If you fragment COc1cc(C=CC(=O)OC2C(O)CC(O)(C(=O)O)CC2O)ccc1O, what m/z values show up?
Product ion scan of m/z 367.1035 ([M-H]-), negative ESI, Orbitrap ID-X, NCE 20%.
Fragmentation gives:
155.034 34
173.045 999
193.050 161
367.102 75
